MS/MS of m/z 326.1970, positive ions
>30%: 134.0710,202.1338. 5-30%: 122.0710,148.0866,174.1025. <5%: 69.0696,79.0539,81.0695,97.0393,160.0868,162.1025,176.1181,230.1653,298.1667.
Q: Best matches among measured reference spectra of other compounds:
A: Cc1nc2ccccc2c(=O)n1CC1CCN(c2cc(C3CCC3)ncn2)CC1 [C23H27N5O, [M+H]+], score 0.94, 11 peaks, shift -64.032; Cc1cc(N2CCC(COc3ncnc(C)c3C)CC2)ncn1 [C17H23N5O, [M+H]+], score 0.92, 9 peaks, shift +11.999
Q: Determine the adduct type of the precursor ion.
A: [M+H]+
Q: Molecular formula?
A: C18H23N5O
Q: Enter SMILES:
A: c1(N2CCC(COc3cnccn3)CC2)cc(C2CCC2)ncn1
Q: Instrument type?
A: Orbitrap ID-X
Q: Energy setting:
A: NCE 60%
